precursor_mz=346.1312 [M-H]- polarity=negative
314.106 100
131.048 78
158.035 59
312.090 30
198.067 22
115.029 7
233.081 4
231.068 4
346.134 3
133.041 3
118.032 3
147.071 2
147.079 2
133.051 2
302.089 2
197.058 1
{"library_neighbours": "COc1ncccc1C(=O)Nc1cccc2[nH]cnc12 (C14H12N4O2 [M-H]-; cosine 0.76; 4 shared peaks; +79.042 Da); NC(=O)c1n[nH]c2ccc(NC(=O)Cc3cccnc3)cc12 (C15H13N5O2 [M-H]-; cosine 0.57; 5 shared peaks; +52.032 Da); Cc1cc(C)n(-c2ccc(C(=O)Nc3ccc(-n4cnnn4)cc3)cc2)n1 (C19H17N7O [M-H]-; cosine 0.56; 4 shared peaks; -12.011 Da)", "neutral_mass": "347.1382", "formula": "C19H17N5O2", "fragments": "314.106 C18H12N5O-, 312.090 C18H10N5O-, 198.067 C11H8N3O-", "smiles": "COc1ccccc1-c1nn(C)cc1C(=O)Nc1cccc2cn[nH]c12", "instrument": "Bruker timsTOF Pro 2", "collision_energy": "40 eV", "ccs": "188.2"}
